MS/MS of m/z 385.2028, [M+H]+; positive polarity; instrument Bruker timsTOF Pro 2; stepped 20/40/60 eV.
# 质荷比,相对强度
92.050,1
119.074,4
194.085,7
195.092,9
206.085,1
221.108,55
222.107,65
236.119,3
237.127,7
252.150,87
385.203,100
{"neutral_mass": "384.1950", "fragments": "252.150 C16H18N3+, 221.108 C15H13N2+, 195.092 C13H11N2+, 194.085 C13H10N2+", "formula": "C24H24N4O", "groups": "urea; benzene ring; imidazole", "smiles": "CC(c1ccc(-n2cnc3ccccc32)cc1)N(C)C(=O)NCc1ccccc1", "name": "1-{1-[4-(1H-1,3-benzodiazol-1-yl)phenyl]ethyl}-3-benzyl-1-methylurea"}
